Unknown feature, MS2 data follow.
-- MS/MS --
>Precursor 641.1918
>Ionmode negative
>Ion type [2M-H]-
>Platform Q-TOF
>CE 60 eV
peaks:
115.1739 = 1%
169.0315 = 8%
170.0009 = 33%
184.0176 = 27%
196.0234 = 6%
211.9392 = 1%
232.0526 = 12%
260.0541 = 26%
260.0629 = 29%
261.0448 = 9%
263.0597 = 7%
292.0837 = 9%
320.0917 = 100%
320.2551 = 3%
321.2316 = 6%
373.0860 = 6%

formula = C14H16ClN5O2
smiles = COc1ccc(Cl)cc1C(=O)N1CCCC(c2nnn[nH]2)C1
name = 1-(5-chloro-2-methoxybenzoyl)-3-(1H-1,2,3,4-tetrazol-5-yl)piperidine
